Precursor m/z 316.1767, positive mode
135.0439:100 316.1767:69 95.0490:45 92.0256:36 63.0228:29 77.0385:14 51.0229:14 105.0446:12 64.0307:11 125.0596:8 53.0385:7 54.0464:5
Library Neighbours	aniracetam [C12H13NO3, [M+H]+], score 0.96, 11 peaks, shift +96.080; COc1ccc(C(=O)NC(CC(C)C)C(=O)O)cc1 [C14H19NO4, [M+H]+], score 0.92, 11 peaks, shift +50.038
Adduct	[M+H]+
Neutral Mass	315.1695
Formula	C16H21N5O2
Precursor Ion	C16H22N5O2+
Fragments	135.0439 C8H7O2+, 95.0490 C6H7O+, 92.0256 C6H4O+, 77.0385 C6H5+, 63.0228 C5H3+
Diagnostic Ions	135.0439 = methylenedioxybenzyl or methoxybenzoyl, 77.0385 = phenyl
Smiles	COc1ccc(C(=O)Nc2cnc(N(C)C)nc2N(C)C)cc1
Instrument	Orbitrap ID-X, MSn scans merged into one pseudo-MS2
Collision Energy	NCE 20/40/45/60 merged
